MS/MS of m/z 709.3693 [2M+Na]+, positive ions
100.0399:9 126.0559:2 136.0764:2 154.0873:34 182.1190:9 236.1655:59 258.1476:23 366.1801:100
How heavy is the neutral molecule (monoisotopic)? 343.1896. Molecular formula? C19H25N3O3. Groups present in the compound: amide, furan. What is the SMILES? O=C(CCc1nc(-c2ccco2)no1)N(CC1CC1)C1CCCCC1. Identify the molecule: N-cyclohexyl-N-(cyclopropylmethyl)-3-[3-(furan-2-yl)-1,2,4-oxadiazol-5-yl]propanamide. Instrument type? Bruker timsTOF Pro 2. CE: 60 eV. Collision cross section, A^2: 258.6.
